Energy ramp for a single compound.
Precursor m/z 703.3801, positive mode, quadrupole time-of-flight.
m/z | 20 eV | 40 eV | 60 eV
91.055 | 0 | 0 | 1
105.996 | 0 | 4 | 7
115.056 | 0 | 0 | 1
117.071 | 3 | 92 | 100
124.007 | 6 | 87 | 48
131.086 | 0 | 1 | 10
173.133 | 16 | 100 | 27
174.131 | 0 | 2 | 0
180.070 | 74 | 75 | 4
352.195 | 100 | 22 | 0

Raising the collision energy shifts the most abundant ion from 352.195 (C19H30NO3S+) to 117.071 (C9H9+).
adduct: [2M+H]+
fragments: 352.195 C19H30NO3S+; 180.070 C6H14NO3S+; 173.133 C13H17+; 131.086 C10H11+; 124.007 C2H6NO3S+; 117.071 C9H9+
formula: C19H29NO3S
smiles: CC(C)C1CCc2ccccc2C1NC(=O)CS(=O)(=O)C(C)(C)C
name: 2-(2-methylpropane-2-sulfonyl)-N-[2-(propan-2-yl)-1,2,3,4-tetrahydronaphthalen-1-yl]acetamide
